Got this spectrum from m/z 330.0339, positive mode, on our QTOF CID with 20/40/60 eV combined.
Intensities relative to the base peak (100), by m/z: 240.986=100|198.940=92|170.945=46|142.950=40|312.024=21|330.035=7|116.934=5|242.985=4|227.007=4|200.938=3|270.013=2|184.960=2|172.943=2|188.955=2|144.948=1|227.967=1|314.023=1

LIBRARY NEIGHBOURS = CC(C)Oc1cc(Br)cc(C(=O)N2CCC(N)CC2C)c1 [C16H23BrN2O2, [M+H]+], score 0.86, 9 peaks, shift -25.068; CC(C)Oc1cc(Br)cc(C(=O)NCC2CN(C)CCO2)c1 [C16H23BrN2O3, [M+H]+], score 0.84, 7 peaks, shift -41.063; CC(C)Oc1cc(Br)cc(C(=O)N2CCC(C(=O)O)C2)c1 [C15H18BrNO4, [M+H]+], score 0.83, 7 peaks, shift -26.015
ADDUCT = [M+H]+
NEUTRAL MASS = 329.0263
FORMULA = C13H16BrNO4
SMILES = CC(C)Oc1cc(Br)cc(C(=O)NCCC(=O)O)c1
